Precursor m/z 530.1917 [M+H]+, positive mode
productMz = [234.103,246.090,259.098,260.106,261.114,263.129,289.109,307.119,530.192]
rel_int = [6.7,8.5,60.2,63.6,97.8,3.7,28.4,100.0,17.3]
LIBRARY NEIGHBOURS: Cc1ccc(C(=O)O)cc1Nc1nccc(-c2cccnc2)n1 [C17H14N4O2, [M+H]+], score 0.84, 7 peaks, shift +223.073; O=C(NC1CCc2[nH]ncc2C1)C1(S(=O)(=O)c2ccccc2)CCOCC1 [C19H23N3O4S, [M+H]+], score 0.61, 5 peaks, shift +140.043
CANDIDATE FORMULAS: C21H37ClNO10P (+0.1 ppm), C17H36FNO14S (+0.7 ppm), C28H22F3N7O (+1.2 ppm), C15H33F2N5O11S (-4.0 ppm); 214 CHNOPSFCl formulas within 5 ppm
FORMULA: C28H22F3N7O
FRAGMENTS: 289.109 C17H13N4O+, 261.114 C16H13N4+, 259.098 C16H11N4+
CLASS: Anilides
SMILES: Cc1cn(-c2cc(NC(=O)c3ccc(C)c(Nc4nccc(-c5cccnc5)n4)c3)cc(C(F)(F)F)c2)cn1
NAME: Nilotinib
INSTRUMENT: Orbitrap ID-X
COLLISION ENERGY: stepped or merged NCE 20/30/60
